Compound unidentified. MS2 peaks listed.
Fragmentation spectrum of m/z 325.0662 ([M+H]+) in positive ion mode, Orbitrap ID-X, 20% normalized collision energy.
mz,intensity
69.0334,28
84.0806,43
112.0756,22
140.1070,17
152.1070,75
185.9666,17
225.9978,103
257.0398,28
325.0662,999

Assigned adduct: [M+H]+. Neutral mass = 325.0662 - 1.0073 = 324.0589 Da.
The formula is C13H17BrN4O (+1.1 ppm, RDBE 7).
Peak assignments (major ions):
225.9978 C8H9BrN3+, loss of C5H9NO
152.1070 C9H14NO+, loss of C4H4BrN3
84.0806 C5H10N+, loss of C8H8BrN3O
Result: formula C13H17BrN4O, SMILES CN(CC1CN(c2ncc(Br)cn2)C1)C(=O)C1CC1
